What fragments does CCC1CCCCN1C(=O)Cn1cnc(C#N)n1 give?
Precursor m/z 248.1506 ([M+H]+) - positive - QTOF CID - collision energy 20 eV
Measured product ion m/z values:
strong (>30%): 112.1127 [C7H14N+] 154.1232 [C9H16NO+] 248.1516 [C12H18N5O+]
medium (5-30%): 97.1015 [C7H13+] 126.1283 [C8H16N+] 152.0574 [C5H6N5O+] 164.0575 [C6H6N5O+]
weak (<5%): 95.0861 [C7H11+]
